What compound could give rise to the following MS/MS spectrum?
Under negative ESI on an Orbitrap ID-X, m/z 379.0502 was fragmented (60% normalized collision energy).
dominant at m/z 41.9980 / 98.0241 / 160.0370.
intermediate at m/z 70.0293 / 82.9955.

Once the [M+Cl]- adduct is accounted for, M = 379.0502 - 34.9694 = 344.0808 Da.
60 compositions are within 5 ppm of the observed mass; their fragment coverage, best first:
C11H21ClN2O6S -0.3 ppm, 100%
C15H15F3N2O2S +0.5 ppm, 100%
C13H12N8O2S +1.2 ppm, 100%
C14H14F2N2O6 -3.5 ppm, 100%
The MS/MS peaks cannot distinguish C15H15F3N2O2S from C13H12N8O2S. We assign C15H15F3N2O2S (+0.5 ppm error, RDBE 8).
Key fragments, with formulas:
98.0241 C4H4NO2-, loss of C11H11ClF3NS
70.0293 C3H4NO-, loss of C12H11ClF3NOS
41.9980 CNO-, loss of C14H15ClF3NOS; cyanate
The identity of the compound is CC(O)(CNC(=O)Nc1cccc(C(F)(F)F)c1)c1cccs1, formula C15H15F3N2O2S.
